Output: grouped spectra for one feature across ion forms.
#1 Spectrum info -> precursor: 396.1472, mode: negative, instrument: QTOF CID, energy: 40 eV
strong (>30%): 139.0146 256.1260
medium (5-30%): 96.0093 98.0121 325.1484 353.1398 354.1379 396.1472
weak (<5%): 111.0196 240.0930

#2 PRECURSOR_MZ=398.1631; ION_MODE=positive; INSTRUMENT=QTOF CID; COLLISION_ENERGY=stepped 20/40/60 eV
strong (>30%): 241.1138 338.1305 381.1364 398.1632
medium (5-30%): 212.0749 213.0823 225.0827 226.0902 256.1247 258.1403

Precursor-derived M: 397.1545 from 396.1472 as [M-H]-, 397.1558 from 398.1631 as [M+H]+.
FORMULA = C20H20FN5O3
FRAGMENTS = from the [M-H]- precursor, 354.1379 C18H17FN5O2-, 325.1484 C18H18FN4O-, 256.1260 C15H15FN3-, 139.0146 C5H3N2O3-, 96.0093 C4H2NO2-
SMILES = O=C1CC(C(=O)N2CCC(c3nccc(-c4ccc(F)cc4)n3)CC2)NC(=O)N1
